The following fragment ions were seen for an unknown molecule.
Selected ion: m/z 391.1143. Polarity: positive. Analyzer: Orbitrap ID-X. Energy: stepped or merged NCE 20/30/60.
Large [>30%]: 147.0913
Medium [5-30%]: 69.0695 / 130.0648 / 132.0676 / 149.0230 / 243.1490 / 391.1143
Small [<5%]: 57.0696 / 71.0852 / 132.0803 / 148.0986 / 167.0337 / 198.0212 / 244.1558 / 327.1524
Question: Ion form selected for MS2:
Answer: [M+H]+
Question: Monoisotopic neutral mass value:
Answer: 390.1072
Question: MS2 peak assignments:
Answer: 243.1490 C15H19N2O+, 147.0913 C9H11N2+, 132.0803 C9H10N+, 130.0648 C9H8N+, 71.0852 C5H11+, 69.0695 C5H9+
Question: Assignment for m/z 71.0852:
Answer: C5H11+
Question: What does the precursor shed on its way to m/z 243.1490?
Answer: C4H4O2S2
Question: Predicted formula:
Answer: C19H22N2O3S2
Question: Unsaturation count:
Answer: 10
Question: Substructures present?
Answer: amide, aniline nitrogen, sulfonamide, benzene ring, thiophene
Question: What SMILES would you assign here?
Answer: O=C(Nc1ccc2c(c1)CCCN2S(=O)(=O)c1cccs1)C1CCCC1
